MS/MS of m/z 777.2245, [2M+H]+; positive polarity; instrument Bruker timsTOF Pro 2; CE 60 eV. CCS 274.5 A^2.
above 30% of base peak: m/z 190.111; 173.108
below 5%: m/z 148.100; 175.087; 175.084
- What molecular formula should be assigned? C19H20N2O5S
- Give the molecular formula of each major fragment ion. 190.111 C11H14N2O+; 173.108 C11H13N2+; 148.100 C9H12N2+
- Structure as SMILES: COC(=O)c1ccc(S(=O)(=O)N2CCCc3cccc(NC(C)=O)c32)cc1
